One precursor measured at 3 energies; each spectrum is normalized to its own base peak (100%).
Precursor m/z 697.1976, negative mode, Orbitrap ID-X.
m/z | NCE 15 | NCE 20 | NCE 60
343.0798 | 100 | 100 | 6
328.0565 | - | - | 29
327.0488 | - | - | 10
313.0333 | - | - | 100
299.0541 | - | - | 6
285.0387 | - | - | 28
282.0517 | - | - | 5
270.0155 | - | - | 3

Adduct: [M+HCOO]-
Elemental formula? C30H36O16
Likely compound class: Phenylpropanoids and polyketides > Flavonoids > Flavonoid glycosides
Structure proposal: COc1cc(-c2cc(=O)c3c(O)cc(OC4OC(COC5OC(C)C(O)C(O)C5O)C(O)C(O)C4O)cc3o2)cc(OC)c1OC
